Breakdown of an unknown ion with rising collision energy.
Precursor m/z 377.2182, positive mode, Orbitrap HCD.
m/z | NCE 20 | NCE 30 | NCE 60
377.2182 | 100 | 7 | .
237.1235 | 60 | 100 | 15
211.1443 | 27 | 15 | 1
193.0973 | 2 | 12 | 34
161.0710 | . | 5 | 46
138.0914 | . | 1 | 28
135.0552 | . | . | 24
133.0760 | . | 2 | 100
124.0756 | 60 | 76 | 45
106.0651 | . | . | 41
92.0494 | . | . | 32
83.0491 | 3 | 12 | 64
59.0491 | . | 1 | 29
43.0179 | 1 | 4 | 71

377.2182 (C19H29N4O4+) is most intense at low collision energy but is overtaken by 133.0760 (C8H9N2+) at high collision energy.
PRECURSOR_TYPE: [M+H]+. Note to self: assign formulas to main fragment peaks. 237.1235 C12H17N2O3+; 211.1443 C11H19N2O2+; 193.0973 C10H13N2O2+; 161.0710 C9H9N2O+; 135.0552 C7H7N2O+; 133.0760 C8H9N2+; 124.0756 C7H10NO+; 106.0651 C7H8N+. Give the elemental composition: C19H28N4O4. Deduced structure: COCCn1nc2c(c1C(=O)NCCc1nc(C)oc1C)CC(C)OC2C.
